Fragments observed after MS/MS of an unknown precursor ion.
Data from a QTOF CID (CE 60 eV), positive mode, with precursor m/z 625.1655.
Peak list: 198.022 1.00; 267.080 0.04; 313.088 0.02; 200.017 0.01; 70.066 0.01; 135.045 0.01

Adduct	[2M+H]+
Formula	C13H16N2O5S
Groups	carboxylic acid; amide; sulfonamide; benzene ring; pyrrolidine
Smiles	Cc1cc(C(=O)N2CCCC2C(=O)O)ccc1S(N)(=O)=O
